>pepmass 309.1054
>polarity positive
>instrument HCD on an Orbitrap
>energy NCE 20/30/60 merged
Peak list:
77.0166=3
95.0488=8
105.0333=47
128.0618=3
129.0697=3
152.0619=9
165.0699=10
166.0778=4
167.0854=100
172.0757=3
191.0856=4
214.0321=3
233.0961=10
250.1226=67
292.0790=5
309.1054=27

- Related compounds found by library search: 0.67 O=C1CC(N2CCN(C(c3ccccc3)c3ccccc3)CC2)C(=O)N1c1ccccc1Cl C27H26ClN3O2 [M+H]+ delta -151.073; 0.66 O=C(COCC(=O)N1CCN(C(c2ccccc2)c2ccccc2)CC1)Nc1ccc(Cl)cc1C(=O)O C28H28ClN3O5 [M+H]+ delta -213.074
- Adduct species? [M+H]+
- Formula: C18H16N2OS
- Which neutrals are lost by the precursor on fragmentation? H3N (ammonia) to 292.0790
- What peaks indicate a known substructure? 105.0333 = benzoyl
- What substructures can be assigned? ketone; benzene ring
- What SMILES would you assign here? CC1=C(C(=O)c2ccccc2)C(c2ccccc2)NC(=S)N1
